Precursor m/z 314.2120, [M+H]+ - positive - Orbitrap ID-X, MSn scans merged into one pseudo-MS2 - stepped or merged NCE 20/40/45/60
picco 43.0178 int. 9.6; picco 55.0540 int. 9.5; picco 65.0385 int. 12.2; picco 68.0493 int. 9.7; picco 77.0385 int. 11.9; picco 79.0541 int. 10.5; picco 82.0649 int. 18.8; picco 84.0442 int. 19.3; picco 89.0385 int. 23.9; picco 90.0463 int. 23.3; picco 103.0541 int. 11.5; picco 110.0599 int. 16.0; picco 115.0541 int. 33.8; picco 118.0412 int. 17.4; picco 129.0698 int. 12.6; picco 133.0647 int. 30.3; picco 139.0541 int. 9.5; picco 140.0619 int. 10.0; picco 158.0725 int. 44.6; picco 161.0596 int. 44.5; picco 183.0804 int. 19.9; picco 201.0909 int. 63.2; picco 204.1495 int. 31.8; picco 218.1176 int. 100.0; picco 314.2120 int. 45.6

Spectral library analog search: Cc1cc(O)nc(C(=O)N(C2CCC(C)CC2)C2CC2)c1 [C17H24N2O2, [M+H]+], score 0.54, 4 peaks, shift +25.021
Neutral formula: C20H27NO2
Write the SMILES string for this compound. COc1ccc(C2CC(=O)C=C(NC3CCCCCC3)C2)cc1
Chemical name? 3-(cycloheptylamino)-5-(4-methoxyphenyl)cyclohex-2-en-1-one
